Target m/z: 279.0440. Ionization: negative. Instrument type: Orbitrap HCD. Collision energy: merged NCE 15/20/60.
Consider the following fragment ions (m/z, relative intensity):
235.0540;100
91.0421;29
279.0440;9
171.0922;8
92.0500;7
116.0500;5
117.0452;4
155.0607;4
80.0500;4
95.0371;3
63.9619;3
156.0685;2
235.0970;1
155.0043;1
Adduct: [M-H]-
Formula: C12H12N2O4S
Smiles: Cn1cc(S(=O)(=O)Nc2ccccc2)cc1C(=O)O
